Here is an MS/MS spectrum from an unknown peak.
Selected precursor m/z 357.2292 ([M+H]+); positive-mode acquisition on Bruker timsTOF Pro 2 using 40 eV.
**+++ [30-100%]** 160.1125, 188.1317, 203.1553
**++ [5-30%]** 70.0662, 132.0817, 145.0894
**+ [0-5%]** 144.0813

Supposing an [M+H]+ ion, M works out to 357.2292 - 1.0073 = 356.2219 Da.
Of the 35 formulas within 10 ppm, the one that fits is C20H28N4O2 (+2.0 ppm, RDBE 9).
Candidate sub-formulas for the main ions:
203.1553 C13H19N2+, loss of C7H10N2O2
188.1317 C12H16N2+, loss of C8H13N2O2
160.1125 C11H14N+, loss of C9H15N3O2
145.0894 C10H11N+, loss of C10H18N3O2
70.0662 C4H8N+, loss of C16H21N3O2
Best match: 1-(2,5-dimethylphenyl)-4-{[5-(oxan-3-yl)-1,3,4-oxadiazol-2-yl]methyl}piperazine (C20H28N4O2), SMILES Cc1ccc(C)c(N2CCN(Cc3nnc(C4CCCOC4)o3)CC2)c1
Exact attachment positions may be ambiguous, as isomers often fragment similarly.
